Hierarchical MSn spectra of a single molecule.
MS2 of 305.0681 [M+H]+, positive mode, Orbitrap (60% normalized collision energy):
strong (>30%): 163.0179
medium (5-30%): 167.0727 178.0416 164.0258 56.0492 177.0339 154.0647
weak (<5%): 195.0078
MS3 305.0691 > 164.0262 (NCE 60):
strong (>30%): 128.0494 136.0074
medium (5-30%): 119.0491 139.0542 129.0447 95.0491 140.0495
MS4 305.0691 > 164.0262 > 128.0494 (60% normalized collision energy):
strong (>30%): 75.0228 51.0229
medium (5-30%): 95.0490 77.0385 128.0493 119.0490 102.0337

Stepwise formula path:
C15H14ClN2O3+ -(C6H7NO3)-> C9H7ClN+ -(ClH)-> C9H6N+
What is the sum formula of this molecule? C15H13ClN2O3
Structure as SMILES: O=C(O)CN(C(=O)c1ccnc2cc(Cl)ccc12)C1CC1
